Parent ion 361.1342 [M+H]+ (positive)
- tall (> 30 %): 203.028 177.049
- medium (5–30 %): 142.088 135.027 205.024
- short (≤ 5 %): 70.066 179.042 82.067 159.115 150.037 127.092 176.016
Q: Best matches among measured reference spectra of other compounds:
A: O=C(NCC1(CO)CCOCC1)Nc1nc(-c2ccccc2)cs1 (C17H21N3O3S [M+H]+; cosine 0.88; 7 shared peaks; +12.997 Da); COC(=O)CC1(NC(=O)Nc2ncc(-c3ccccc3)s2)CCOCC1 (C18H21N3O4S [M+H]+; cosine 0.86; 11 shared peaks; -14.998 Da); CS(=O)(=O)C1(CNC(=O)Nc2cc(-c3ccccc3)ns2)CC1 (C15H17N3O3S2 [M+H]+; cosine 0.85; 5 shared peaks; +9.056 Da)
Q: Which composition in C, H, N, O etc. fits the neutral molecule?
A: C17H20N4O3S
Q: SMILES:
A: COC(=O)N1CCC(NC(=O)Nc2nc(-c3ccccc3)cs2)CC1
Q: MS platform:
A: Bruker timsTOF Pro 2
Q: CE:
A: 40 eV
Q: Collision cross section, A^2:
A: 188.6
